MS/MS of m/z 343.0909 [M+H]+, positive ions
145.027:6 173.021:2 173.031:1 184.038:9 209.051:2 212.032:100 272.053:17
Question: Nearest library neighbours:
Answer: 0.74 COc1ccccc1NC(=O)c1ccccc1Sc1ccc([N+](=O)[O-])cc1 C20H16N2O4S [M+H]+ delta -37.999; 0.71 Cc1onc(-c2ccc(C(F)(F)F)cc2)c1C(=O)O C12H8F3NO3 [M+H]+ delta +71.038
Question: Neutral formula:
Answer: C15H13F3N2O4
Question: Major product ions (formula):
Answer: 272.053 C12H9F3NO3+, 212.032 C10H5F3NO+, 184.038 C9H5F3N+
Question: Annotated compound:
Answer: 1-carbamoylethyl 5-methyl-3-[4-(trifluoromethyl)phenyl]-1,2-oxazole-4-carboxylate
Question: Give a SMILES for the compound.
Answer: Cc1onc(-c2ccc(C(F)(F)F)cc2)c1C(=O)OC(C)C(N)=O
Question: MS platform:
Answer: Bruker timsTOF Pro 2
Question: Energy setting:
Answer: 40 eV
Question: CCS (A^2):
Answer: 174.7
